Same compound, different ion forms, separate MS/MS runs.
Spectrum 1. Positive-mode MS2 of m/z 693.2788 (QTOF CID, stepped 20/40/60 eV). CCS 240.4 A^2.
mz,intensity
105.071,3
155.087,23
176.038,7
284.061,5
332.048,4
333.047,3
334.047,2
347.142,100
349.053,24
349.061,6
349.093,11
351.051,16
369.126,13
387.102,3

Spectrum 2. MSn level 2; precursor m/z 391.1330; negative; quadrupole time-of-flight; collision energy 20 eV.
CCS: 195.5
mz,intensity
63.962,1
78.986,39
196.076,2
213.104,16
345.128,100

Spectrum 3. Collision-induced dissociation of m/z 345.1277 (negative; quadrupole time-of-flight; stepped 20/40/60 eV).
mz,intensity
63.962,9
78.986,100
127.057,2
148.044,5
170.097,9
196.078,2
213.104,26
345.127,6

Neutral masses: 346.1358 from 693.2788 as [2M+H]+, 346.1348 from 391.1330 as [M+HCOO]-, 346.1350 from 345.1277 as [M-H]-.
formula: C18H22N2O3S
fragments: from the [2M+H]+ precursor, 347.142 C18H23N2O3S+; 176.038 C6H10NO3S+
smiles: CC(NC(=O)N1CCC(S(C)(=O)=O)C1)c1ccc2ccccc2c1
name: 3-methanesulfonyl-N-[1-(naphthalen-2-yl)ethyl]pyrrolidine-1-carboxamide
